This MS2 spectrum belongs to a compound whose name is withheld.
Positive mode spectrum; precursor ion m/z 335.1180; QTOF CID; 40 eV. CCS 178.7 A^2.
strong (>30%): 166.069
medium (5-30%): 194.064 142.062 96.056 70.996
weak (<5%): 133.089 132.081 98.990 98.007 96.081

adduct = [M+H]+
neutral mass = 334.1100
formula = C15H18N4O3S
rdbe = 9
groups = carboxylic acid, amide, pyrazole, thiazole
smiles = O=C(O)Cn1ccc(NC(=O)Cc2csc(C3CCCC3)n2)n1
name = 2-{3-[2-(2-cyclopentyl-1,3-thiazol-4-yl)acetamido]-1H-pyrazol-1-yl}acetic acid
